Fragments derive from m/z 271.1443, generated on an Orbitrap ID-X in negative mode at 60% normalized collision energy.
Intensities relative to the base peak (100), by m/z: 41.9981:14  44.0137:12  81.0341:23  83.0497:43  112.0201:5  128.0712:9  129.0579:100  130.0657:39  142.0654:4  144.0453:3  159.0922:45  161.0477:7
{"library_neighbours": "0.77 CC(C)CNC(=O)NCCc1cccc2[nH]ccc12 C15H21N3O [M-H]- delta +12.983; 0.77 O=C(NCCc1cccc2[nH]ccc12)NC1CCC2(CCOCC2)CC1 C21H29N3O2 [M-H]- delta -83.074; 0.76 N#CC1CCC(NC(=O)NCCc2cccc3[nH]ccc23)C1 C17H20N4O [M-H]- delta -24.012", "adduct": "[M-H]-", "neutral_mass": "272.1525", "candidate_formulas": "C13H24ClF3 (-1.1 ppm), C11H20F4N2O (+1.5 ppm), C16H20N2O2 (-3.3 ppm); 7 CHNOPSFCl formulas within 5 ppm", "formula": "C16H20N2O2", "precursor_ion": "C16H19N2O2-", "fragments": "159.0922 C10H11N2-; 130.0657 C9H8N-; 129.0579 C9H7N-; 83.0497 C5H7O-; 81.0341 C5H5O-", "smiles": "[nH]1ccc2cc(CCNC(=O)C3(O)CCCC3)ccc12"}
